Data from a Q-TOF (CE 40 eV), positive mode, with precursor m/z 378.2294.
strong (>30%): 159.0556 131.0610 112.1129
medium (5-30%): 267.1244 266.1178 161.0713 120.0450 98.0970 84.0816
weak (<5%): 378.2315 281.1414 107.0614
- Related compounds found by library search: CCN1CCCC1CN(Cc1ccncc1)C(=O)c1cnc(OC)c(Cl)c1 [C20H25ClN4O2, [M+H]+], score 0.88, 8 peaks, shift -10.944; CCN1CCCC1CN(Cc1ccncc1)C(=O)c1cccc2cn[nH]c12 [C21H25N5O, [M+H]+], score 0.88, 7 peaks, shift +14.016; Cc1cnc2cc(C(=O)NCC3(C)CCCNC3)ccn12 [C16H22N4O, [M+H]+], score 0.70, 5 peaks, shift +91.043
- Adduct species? [M+H]+
- Molecular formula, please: C22H27N5O
- What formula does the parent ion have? C22H28N5O+
- Fragment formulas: 159.0556 C9H7N2O+, 131.0610 C8H7N2+, 112.1129 C7H14N+
- Elucidated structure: CCN1CCCC1CN(Cc1ccncc1)C(=O)c1ccc2cnc(C)n2c1
- Compound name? N-[(1-ethylpyrrolidin-2-yl)methyl]-3-methyl-N-[(pyridin-4-yl)methyl]imidazo[1,5-a]pyridine-6-carboxamide
